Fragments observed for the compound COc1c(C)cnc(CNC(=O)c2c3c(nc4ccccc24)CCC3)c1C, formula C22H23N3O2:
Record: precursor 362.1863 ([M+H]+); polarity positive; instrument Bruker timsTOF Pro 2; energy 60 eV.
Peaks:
168.081 99
167.074 100
166.066 3
153.058 5
150.092 3
141.070 23
120.081 10
115.055 5
93.070 8
91.055 4
77.039 7
CCS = 193.7
